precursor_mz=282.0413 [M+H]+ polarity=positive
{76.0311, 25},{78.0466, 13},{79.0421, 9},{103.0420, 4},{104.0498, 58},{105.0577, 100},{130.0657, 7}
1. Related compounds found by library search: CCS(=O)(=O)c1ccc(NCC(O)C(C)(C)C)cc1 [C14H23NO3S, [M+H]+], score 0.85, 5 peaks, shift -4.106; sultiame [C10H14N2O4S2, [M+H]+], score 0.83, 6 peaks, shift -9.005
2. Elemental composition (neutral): C10H10F3NO3S
3. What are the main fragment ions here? 105.0577 C7H7N+; 104.0498 C7H6N+; 103.0420 C7H5N+; 78.0466 C6H6+; 76.0311 C6H4+
4. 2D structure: C1C(O)CN1c1ccc(S(=O)(=O)C(F)(F)F)cc1
5. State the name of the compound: 1-(4-trifluoromethanesulfonylphenyl)azetidin-3-ol
6. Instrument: Bruker timsTOF Pro 2
7. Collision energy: 60 eV
8. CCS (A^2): 162.1
